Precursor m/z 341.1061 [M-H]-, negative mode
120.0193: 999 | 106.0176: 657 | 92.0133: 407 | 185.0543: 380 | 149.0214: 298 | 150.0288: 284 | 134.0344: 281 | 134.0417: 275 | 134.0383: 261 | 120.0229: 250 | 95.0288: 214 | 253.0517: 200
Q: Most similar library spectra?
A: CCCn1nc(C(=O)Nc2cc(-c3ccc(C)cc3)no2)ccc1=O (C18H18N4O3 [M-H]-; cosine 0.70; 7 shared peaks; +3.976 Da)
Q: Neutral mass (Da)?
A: 342.1128
Q: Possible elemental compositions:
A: C17H15FN4O3 (+1.6 ppm), C20H14N4O2 (+5.0 ppm), C9H20ClFN8OS (-5.7 ppm); 75 CHNOPSFCl formulas within 10 ppm
Q: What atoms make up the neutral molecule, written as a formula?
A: C17H15FN4O3
Q: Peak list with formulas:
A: 134.0417 C8H5FN-; 106.0176 C5H2N2O-; 92.0133 C5H2NO-
Q: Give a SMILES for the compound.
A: CCCn1nc(C(=O)Nc2cc(-c3ccccc3F)no2)ccc1=O
Q: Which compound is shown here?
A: N-[3-(2-fluorophenyl)-1,2-oxazol-5-yl]-6-oxo-1-propyl-1,6-dihydropyridazine-3-carboxamide
Q: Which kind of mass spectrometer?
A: Bruker timsTOF Pro 2
Q: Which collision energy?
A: 60 eV
Q: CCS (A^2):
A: 187.3
